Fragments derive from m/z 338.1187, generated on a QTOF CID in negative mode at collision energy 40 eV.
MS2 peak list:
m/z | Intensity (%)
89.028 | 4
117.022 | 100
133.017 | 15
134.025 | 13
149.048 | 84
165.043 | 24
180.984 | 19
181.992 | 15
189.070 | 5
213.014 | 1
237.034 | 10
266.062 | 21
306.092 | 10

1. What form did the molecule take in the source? [M-H]-
2. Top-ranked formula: C15H21N3O4S
3. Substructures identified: methoxy, secondary amine, sulfonamide, carbamate, benzene ring, pyrrolidine
4. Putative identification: methyl N-{4-[cyclopropyl(pyrrolidin-3-yl)sulfamoyl]phenyl}carbamate
5. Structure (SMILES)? COC(=O)Nc1ccc(S(=O)(=O)N(C2CC2)C2CCNC2)cc1
